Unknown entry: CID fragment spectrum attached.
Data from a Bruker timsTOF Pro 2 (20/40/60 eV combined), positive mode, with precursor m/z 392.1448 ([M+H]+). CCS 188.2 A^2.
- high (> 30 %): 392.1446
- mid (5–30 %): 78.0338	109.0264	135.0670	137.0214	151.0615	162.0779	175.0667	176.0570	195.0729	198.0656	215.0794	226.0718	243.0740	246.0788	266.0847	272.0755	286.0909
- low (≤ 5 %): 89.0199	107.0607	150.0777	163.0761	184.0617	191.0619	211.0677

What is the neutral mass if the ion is [M+H]+? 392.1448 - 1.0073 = 391.1375 Da.
Filtering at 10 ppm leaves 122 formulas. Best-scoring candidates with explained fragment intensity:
C17H16F3N7O +1.7 ppm, 99%
C19H22FN3O3S +2.4 ppm, 92%
C15H21F3N5O2P -2.5 ppm, 99%
Result: C17H16F3N7O (+1.7 ppm, RDBE 12). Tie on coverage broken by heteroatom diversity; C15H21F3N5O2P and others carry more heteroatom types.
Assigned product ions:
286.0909 C11H11F3N5O+, loss of C6H6N2
272.0755 C10H9F3N5O+, loss of C7H8N2
246.0788 C11H9FN5O+, loss of C6H8F2N2
215.0794 C10H10F3N2+, loss of C7H7N5O
198.0656 C11H8N3O+, loss of C6H9F3N4
195.0729 C10H9F2N2+, loss of C7H8FN5O
176.0570 C7H6N5O+, loss of C10H11F3N2
162.0779 C7H8N5+, loss of C10H9F3N2O
135.0670 C6H7N4+, loss of C11H10F3N3O
Putative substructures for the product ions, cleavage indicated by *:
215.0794 *C1(C(F)(F)F)CCN(c2ccccn2)C1
176.0570 *c1nc(-c2cnc(C)nc2N)no1
Top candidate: 2-methyl-5-{5-[1-(pyridin-2-yl)-3-(trifluoromethyl)pyrrolidin-3-yl]-1,2,4-oxadiazol-3-yl}pyrimidin-4-amine, C17H16F3N7O, SMILES c1cccnc1N1CCC(c2nc(-c3cnc(C)nc3N)no2)(C(F)(F)F)C1
